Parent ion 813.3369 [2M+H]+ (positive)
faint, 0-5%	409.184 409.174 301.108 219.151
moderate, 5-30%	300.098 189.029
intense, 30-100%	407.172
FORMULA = C22H22N4O4
FRAGMENTS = 300.098 C15H14N3O4+; 189.029 C9H5N2O3+
NAME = 5-{4-[methyl(phenyl)carbamoyl]piperidine-1-carbonyl}-1H-indazole-3-carboxylic acid
SMILES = CN(C(=O)C1CCN(C(=O)c2ccc3[nH]nc(C(=O)O)c3c2)CC1)c1ccccc1
INSTRUMENT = Bruker timsTOF Pro 2
COLLISION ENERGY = 40 eV
CCS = 288.7
